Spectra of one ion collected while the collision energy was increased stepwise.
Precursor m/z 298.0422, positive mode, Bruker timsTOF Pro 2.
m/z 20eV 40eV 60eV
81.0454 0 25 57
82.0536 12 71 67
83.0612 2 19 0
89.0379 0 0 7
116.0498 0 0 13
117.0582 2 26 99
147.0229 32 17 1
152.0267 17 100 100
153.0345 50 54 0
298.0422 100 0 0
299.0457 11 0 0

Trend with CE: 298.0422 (C12H13ClN3O2S+) dominant early, 152.0267 (C8H7ClN+) dominant late.
Question: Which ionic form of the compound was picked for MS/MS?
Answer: [M+H]+
Question: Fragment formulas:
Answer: 152.0267 C8H7ClN+; 117.0582 C8H7N+; 116.0498 C8H6N+; 83.0612 C4H7N2+; 82.0536 C4H6N2+; 81.0454 C4H5N2+
Question: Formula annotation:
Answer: C12H12ClN3O2S
Question: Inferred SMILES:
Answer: Cn1cc(S(=O)(=O)N2CCc3c(Cl)cccc32)cn1
